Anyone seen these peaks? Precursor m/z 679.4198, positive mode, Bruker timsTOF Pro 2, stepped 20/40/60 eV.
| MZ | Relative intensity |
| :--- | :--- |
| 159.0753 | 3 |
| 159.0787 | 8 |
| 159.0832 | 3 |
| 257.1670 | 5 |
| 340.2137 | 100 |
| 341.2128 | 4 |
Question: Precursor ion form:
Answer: [2M+H]+
Question: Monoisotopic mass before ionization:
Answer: 339.2059
Question: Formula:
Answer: C19H25N5O
Question: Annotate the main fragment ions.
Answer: 340.2137 C19H26N5O+, 257.1670 C16H21N2O+, 159.0787 C11H11O+
Question: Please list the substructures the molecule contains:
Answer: amide; tertiary amine; benzene ring; piperazine
Question: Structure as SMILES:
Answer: Cc1nc(CN2CCN(C(=O)c3ccc(C4CCC4)cc3)CC2)n[nH]1
Question: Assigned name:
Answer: 1-(4-cyclobutylbenzoyl)-4-[(5-methyl-1H-1,2,4-triazol-3-yl)methyl]piperazine
